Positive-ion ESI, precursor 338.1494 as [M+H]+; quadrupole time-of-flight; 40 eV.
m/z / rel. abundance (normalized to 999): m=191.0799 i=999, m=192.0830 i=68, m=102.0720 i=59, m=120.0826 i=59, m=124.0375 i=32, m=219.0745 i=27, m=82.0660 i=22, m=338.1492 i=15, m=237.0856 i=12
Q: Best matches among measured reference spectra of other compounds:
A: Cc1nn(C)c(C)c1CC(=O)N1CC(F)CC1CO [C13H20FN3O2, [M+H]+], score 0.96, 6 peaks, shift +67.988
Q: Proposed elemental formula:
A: C14H19F4N3O2
Q: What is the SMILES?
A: c1(C)c(CC(=O)N2CC(F)CC2CO)c(C)nn1CC(F)(F)F
